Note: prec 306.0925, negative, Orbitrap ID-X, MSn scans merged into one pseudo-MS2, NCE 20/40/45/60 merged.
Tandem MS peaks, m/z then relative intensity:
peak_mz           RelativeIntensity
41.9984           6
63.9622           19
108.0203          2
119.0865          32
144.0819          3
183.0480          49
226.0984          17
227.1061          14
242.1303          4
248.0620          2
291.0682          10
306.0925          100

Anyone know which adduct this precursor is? [M-H]-. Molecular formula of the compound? C14H17N3O3S. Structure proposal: COc1ncc(NS(=O)(=O)c2c(C)cc(C)cc2C)cn1.
